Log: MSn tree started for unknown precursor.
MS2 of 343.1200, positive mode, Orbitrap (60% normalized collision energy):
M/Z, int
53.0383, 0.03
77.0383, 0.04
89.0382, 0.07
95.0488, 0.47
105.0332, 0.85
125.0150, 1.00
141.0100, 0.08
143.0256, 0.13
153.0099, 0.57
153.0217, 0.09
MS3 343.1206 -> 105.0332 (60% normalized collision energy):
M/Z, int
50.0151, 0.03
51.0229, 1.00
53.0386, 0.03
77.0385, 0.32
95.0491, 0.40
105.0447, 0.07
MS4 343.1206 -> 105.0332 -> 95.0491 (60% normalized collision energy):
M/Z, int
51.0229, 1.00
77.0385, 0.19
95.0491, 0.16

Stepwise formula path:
C19H20ClN2O2+ -(C12H15ClN2O)-> C7H5O+
{"adduct": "[M+H]+", "formula": "C19H19ClN2O2", "smiles": "Cc1ccc(Cl)cc1C(=O)N1CCN(C(=O)c2ccccc2)CC1"}
